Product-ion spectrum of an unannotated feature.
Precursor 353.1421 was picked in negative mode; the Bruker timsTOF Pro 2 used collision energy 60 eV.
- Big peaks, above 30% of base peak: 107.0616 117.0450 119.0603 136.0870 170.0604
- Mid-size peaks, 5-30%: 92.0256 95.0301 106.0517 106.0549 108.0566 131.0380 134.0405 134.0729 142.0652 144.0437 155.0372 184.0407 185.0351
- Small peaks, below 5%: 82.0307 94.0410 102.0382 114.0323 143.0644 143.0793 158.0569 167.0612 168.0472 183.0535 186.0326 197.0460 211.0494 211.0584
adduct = [M-H]-
formula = C19H19FN4O2
smiles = O=C(CCc1ncc(-c2ccccc2F)o1)N1CCCC1c1ncc[nH]1
